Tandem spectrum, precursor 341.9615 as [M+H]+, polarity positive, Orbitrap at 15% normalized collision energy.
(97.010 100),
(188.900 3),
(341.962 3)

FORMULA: C13H12BrNOS2
FRAGMENTS: 97.010 C5H5S+
SMILES: c1sc(C(=O)N(Cc2ccsc2)C2CC2)cc1Br
